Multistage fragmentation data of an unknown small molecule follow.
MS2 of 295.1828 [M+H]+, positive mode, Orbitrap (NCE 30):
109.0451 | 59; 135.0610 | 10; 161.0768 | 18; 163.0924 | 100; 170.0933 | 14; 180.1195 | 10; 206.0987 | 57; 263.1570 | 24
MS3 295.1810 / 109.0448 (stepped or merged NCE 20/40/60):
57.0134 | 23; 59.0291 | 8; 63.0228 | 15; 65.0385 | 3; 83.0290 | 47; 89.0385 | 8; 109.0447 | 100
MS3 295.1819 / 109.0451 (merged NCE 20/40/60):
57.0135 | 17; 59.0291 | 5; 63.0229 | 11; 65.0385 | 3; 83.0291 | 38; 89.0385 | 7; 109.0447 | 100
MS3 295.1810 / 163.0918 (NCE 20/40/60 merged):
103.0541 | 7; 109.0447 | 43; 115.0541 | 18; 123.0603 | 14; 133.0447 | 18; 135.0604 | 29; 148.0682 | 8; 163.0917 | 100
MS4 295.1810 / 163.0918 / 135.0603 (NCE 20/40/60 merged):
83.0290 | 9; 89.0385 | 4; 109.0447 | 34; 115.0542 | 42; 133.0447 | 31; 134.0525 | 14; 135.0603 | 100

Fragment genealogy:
C16H24FN2O2+, minus C9H18N2O2 gives C7H6F+
C16H24FN2O2+, minus C9H18N2O2 gives C7H6F+
C16H24FN2O2+, minus C5H12N2O2 gives C11H12F+, minus C2H4 gives C9H8F+
Q: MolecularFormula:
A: C16H23FN2O2
Q: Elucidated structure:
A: COCC(C)NC(=O)N1CCC(Cc2ccc(F)cc2)C1
